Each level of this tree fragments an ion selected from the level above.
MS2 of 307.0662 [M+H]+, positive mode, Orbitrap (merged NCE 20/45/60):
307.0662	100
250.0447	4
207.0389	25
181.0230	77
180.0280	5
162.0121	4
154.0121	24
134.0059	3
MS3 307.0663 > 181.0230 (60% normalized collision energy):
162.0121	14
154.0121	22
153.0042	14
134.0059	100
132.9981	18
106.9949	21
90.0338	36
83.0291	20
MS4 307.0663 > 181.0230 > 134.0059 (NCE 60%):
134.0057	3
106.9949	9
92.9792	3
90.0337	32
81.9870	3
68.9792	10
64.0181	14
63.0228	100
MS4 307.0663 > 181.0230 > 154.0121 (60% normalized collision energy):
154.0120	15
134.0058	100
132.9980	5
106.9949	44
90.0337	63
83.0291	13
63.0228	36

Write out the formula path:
C13H12FN4O2S+ -(C5H6N2O2)-> C8H6FN2S+ -(CH2FN)-> C7H4NS+
C13H12FN4O2S+ -(C5H6N2O2)-> C8H6FN2S+ -(CHN)-> C7H5FNS+
formula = C13H11FN4O2S
name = 3-[1-(4-Fluoro-1,3-benzothiazol-2-yl)azetidin-3-yl]imidazolidine-2,4-dione
smiles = c12cccc(F)c1nc(N1CC(N3C(=O)CNC3=O)C1)s2
